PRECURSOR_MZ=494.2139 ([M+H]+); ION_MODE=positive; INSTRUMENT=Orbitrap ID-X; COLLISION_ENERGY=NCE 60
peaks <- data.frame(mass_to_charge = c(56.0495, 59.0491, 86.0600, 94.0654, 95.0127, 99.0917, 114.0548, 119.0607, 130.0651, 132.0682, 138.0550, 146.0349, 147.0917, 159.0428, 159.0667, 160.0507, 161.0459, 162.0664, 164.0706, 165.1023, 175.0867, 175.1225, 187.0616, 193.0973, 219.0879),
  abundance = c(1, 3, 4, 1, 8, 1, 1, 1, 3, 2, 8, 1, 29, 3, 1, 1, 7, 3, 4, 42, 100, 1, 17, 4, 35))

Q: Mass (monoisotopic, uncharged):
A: 493.2074
Q: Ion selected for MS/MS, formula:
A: C24H28N7O5+
Q: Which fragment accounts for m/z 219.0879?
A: C10H11N4O2+
Q: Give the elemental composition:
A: C24H27N7O5
Q: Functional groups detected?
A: lactam; aldehyde; methoxy; aniline nitrogen; nitrile; urea; pyridine
Q: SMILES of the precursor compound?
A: COCCNc1cc(NC(=O)N2CCCc3cc(CN4CCOCC4=O)c(C=O)nc32)ncc1C#N
Q: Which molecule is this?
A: FGFR4-IN-1
